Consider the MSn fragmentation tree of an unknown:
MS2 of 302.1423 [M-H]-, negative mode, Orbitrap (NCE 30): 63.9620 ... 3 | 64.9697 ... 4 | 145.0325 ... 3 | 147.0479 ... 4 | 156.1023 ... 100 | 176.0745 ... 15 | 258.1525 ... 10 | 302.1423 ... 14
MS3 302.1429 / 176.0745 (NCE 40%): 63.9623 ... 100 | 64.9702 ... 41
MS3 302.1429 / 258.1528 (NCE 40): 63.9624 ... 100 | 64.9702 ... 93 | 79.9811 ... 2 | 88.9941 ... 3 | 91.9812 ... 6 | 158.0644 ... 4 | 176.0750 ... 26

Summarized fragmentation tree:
C14H24NO4S-, minus C7H10O2 gives C7H14NO2S-
C14H24NO4S-, minus CO2 gives C13H24NO2S-
Identify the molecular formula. C14H25NO4S
Candidate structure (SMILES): O=C(O)CCC1CCCN(S(=O)(=O)CCC2CCC2)C1
